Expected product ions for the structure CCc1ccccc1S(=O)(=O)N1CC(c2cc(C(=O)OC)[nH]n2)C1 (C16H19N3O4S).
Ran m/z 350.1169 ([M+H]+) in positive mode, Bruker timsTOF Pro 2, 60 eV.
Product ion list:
below 5%	92.026	67.042	95.061	91.055	92.050
5-30%	93.045	94.053	120.056	133.040
above 30% of base peak	105.071	77.039	79.055	103.055	121.040
Collision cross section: 183.5
